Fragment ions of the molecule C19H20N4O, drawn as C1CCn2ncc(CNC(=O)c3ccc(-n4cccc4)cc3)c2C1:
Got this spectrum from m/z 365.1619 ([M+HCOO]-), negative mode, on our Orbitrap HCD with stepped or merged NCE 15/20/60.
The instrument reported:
mz = np.array([41.9982, 44.9978, 61.9879, 319.1569])
relInt = np.array([3, 100, 6, 8])
annotation = ["CNO-", "", "", "C19H19N4O-"]
